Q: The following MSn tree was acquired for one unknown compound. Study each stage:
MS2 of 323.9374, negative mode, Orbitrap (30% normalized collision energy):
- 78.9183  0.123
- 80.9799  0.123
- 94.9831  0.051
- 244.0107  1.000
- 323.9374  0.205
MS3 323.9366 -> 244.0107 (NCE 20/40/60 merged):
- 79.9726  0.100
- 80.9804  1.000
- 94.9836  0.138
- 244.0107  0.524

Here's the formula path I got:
C9H11BrNO3S2- -(BrH)-> C9H10NO3S2-
{"adduct": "[M-H]-", "formula": "C9H12BrNO3S2", "smiles": "O=S(=O)(NCC1CCCO1)c1ccc(Br)s1"}
